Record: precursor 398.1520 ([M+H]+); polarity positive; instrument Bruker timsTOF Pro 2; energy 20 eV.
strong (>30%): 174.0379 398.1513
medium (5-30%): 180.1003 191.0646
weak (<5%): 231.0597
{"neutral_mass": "397.1436", "candidate_formulas": "C19H22F3N3OS (+2.9 ppm), C17H19N9OS (+3.5 ppm), C13H24FN5O6S (+4.0 ppm), C13H27F3NO7P (-7.6 ppm); 127 CHNOPSFCl formulas within 10 ppm", "formula": "C19H22F3N3OS", "precursor_ion": "C19H23F3N3OS+", "smiles": "O=C(CNC1CCCCC1C(F)(F)F)NC(c1ccccc1)c1nccs1"}
